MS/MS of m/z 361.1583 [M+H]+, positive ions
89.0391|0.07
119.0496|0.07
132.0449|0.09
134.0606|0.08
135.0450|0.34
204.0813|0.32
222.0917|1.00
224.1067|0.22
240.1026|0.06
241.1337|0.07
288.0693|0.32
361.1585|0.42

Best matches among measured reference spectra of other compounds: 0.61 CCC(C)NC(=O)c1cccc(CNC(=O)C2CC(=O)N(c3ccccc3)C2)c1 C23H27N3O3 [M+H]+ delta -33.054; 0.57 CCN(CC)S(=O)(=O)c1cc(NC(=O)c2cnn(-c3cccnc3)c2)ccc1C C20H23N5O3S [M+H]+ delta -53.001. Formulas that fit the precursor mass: C19H24N2O3S (+0.7 ppm), C12H24N8OS2 (-1.2 ppm), C18H26ClFO4 (+1.8 ppm), C18H29ClO3S (-4.4 ppm), C10H23F2N6O4P (+6.6 ppm); 84 CHNOPSFCl formulas within 10 ppm. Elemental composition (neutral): C19H24N2O3S. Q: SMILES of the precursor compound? CC(C)(C)S(=O)(=O)Cc1cccc(NC(=O)c2cccc(CN)c2)c1. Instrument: Bruker timsTOF Pro 2. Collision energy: 20/40/60 eV combined. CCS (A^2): 154.7.
